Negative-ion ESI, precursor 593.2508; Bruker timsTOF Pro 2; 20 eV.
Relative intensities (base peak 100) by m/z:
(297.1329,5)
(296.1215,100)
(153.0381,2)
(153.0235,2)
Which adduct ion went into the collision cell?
[2M-H]-
Which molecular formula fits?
C14H17F2N3O2
Annotate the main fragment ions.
296.1215 C14H16F2N3O2-
